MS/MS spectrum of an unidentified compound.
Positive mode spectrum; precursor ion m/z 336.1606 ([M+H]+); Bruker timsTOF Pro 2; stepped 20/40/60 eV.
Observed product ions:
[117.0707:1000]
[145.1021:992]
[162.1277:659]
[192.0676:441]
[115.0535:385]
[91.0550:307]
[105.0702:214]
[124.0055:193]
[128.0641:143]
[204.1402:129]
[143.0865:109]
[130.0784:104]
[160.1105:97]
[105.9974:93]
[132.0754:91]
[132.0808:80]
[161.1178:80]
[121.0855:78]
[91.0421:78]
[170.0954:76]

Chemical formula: C18H25NO3S. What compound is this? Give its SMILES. Cc1ccccc1C1(CNC(=O)CS(=O)(=O)C2CCCC2)CC1.
